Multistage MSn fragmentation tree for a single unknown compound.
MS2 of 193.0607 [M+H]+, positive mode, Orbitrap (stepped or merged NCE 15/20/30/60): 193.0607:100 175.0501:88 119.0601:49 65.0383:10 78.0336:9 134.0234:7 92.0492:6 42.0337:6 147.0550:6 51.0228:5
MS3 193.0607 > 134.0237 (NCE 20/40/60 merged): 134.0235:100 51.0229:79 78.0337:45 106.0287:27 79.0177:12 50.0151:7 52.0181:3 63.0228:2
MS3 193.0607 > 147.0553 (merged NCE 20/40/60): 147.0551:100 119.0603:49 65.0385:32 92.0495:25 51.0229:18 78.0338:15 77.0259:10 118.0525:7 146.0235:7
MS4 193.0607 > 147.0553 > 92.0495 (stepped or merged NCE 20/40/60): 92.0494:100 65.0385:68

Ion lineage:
C9H9N2O3+ -(C2H5NO)-> C7H4NO2+
C9H9N2O3+ -(CH2O2)-> C8H7N2O+ -(C2HNO)-> C6H6N+
Write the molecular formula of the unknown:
C9H8N2O3
Which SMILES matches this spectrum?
c1nn(C)cc1-c1ccoc1C(=O)O
Compound:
3-(1-methyl-1H-pyrazol-4-yl)furan-2-carboxylic acid
